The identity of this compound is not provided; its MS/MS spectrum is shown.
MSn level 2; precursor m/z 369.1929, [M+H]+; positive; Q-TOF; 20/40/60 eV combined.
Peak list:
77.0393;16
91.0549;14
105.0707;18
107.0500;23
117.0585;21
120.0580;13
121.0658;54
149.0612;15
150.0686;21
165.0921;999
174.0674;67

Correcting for [M+H]+, the parent compound comes out at 369.1929 - 1.0073 = 368.1856 Da.
Elemental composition C20H24N4O3 (+2.1 ppm, RDBE 11), picked from 59 formulas within 10 ppm.
Fragment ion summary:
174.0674 C9H8N3O+, loss of C11H17NO2
165.0921 C10H13O2+, loss of C10H12N4O
121.0658 C8H9O+, loss of C12H16N4O2; methoxybenzyl
Which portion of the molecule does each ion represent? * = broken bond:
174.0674 *Cc1c(O)nnn1-c1ccccc1
165.0921 *Cc1cc(OC)c(OC)cc1C
Best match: c1(C)cc(OC)c(OC)cc1CN(C)Cc1c(O)nnn1-c1ccccc1 [C20H24N4O3]
